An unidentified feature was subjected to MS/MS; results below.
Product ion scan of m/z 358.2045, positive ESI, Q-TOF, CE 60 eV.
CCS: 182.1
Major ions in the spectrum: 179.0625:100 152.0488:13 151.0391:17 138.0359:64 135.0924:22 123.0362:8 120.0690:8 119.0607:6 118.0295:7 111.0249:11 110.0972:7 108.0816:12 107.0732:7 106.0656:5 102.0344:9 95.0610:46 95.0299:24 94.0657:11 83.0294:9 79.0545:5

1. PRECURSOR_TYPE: [M+H]+
2. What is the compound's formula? C19H24FN5O
3. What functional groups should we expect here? tertiary amine, aniline nitrogen, benzene ring, piperidine, pyrazole, aryl fluoride
4. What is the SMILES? CN(CC1CCCN(C)C1c1cnn(C)c1)c1nc2c(F)cccc2o1
